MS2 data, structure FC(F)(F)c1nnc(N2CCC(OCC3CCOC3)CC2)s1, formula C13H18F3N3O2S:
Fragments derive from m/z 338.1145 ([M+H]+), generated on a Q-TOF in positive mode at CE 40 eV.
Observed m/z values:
large, above 30% of base peak: 182.000 | medium, 5-30%: 236.047	208.016
